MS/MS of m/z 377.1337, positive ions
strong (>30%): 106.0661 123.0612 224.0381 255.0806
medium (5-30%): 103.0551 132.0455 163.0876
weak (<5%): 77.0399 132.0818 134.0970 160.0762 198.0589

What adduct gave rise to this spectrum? [M+H]+. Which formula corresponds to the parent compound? C19H21FN2O3S. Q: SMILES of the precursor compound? CC(c1ccc(F)cc1)N(C)C(=O)c1ccc(N2CCCS2(=O)=O)cc1. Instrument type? Bruker timsTOF Pro 2. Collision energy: 40 eV. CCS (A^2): 193.4.
